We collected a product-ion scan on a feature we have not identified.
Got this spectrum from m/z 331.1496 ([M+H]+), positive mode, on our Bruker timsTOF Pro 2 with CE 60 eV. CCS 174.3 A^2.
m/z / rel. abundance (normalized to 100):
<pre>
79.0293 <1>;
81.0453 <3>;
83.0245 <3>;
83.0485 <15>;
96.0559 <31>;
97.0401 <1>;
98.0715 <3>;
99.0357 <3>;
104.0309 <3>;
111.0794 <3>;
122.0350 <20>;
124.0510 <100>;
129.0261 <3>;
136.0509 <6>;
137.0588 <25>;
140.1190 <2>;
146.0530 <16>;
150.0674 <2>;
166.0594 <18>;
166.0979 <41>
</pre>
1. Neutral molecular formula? C13H17F3N6O
2. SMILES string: CCCc1cc(NC(=O)Nc2ccn(CC(F)(F)F)n2)n(C)n1
3. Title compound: 3-(1-methyl-3-propyl-1H-pyrazol-5-yl)-1-[1-(2,2,2-trifluoroethyl)-1H-pyrazol-3-yl]urea
